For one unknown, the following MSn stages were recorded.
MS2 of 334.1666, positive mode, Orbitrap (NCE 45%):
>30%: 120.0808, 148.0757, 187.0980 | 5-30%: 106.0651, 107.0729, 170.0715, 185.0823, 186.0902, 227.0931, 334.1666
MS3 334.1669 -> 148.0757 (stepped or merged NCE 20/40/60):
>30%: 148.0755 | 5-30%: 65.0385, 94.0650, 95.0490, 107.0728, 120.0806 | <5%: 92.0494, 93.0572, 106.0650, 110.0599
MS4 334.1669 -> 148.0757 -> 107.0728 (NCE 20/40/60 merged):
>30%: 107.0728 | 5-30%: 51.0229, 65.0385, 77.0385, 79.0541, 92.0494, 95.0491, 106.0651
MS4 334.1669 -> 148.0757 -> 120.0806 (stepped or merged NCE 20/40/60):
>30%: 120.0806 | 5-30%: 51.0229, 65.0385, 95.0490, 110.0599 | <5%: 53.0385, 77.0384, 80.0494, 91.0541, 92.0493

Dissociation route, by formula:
C19H20N5O+ -(C10H10N4)-> C9H10NO+ -(C2HO)-> C7H9N+
C19H20N5O+ -(C10H10N4)-> C9H10NO+ -(CO)-> C8H10N+
adduct	[M+H]+
formula	C19H19N5O
smiles	Cc1cncc(CCC(=O)Nc2ccc(Nc3ncccn3)cc2)c1
